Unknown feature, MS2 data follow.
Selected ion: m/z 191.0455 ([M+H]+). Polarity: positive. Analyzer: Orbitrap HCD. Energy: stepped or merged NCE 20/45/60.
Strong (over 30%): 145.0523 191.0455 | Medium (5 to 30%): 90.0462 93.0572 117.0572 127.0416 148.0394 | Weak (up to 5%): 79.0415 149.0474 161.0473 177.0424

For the [M+H]+ case the neutral comes to 191.0455 - 1.0073 = 190.0382 Da.
Neutral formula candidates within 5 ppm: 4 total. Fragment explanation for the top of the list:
C9H6N2O3 +2.0 ppm, 100%
C4H9F3N2OS -2.9 ppm, 0%
C7H8F2N2S +3.1 ppm, 11%
C6H7FN2O4 -4.0 ppm, 4%
Evidence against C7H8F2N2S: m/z 145.0523 is matched only by C9H7NO+ from C9H6N2O3.
Result: C9H6N2O3 explains the most MS/MS signal at +2.0 ppm, RDBE 8.
Subformula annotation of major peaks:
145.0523 C9H7NO+, loss of a nitro radical (NO2)
127.0416 C9H5N+, loss of H2NO3
117.0572 C8H7N+, loss of CNO3
These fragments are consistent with Nitroxoline, C9H6N2O3 (O=[N+]([O-])c1ccc(O)c2ncccc12).
